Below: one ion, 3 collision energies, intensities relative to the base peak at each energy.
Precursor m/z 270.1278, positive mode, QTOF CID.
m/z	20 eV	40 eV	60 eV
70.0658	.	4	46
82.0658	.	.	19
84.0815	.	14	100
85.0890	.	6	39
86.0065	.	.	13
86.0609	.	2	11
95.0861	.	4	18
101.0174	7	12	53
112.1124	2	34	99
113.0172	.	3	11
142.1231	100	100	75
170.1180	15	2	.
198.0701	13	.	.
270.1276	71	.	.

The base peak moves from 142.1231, C8H16NO+, at the lowest energy to 84.0815, C5H10N+, at the highest.
Which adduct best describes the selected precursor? [M+H]+
Peak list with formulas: 198.0701 C8H12N3OS+; 170.1180 C9H16NO2+; 142.1231 C8H16NO+; 113.0172 C4H5N2S+; 112.1124 C7H14N+; 101.0174 C3H5N2S+; 95.0861 C7H11+; 86.0609 C4H8NO+
Molecular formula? C12H19N3O2S
Predicted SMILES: CC1CN(CC(=O)Nc2nccs2)CC(C)(C)O1
